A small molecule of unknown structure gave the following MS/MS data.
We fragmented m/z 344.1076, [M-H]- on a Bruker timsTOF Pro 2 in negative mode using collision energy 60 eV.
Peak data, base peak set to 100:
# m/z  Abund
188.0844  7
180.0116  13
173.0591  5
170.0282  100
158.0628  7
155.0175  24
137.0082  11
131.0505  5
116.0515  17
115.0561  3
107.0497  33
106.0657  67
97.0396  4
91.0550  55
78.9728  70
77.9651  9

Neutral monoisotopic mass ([M-H]-): 344.1076 + 1.0073 = 345.1149 Da
Candidates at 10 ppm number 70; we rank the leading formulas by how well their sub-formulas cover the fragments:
C17H19N3O3S +0.5 ppm, 100%
C14H20FN3O4S -2.8 ppm, 100%
C11H20N7O2PS +3.5 ppm, 100%
Rather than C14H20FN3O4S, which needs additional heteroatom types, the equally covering C17H19N3O3S is selected (+0.5 ppm, RDBE 10).
Formulas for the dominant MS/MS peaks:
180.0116 C8H6NO2S-, loss of C9H12N2O
170.0282 C7H8NO2S-, loss of C10H10N2O
155.0175 C7H7O2S-, loss of C10H11N3O
116.0515 C8H6N-, loss of C9H12N2O3S
106.0657 C7H8N-, loss of C10H10N2O3S
91.0550 C7H7-, loss of C10H11N3O3S
78.9728 HNO2S-, loss of C17H17N2O
Substructure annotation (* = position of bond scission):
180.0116 *C(*)NS(=O)(=O)c1ccccc1C
170.0282 *NS(=O)(=O)c1ccccc1C
155.0175 *S(=O)(=O)c1ccccc1C
91.0550 *c1ccccc1C
The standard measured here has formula C17H19N3O3S and structure Cc1ccccc1S(=O)(=O)NC1CC(=O)N(C)C1c1cccnc1.
